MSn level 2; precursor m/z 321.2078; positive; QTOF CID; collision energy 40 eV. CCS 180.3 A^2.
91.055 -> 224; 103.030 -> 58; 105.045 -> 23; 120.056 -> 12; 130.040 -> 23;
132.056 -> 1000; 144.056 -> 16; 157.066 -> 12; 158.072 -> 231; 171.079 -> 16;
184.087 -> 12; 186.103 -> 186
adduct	[M+H]+
formula	C20H24N4
precursor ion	C20H25N4+
diagnostic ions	91.055 = benzyl/tropylium
smiles	CC(CNC1CCN(c2ccc(C#N)cn2)CC1)c1ccccc1
